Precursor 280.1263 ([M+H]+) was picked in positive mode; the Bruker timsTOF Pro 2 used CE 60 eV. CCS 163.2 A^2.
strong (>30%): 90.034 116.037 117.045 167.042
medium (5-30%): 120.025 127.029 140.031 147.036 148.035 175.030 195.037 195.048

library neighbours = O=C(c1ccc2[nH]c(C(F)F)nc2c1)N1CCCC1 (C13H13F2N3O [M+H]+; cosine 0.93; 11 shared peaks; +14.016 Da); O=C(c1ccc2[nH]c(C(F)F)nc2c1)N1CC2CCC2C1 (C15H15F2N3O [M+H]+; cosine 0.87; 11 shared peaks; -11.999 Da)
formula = C14H15F2N3O
smiles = CCC1CCN1C(=O)c1ccc2[nH]c(C(F)F)nc2c1
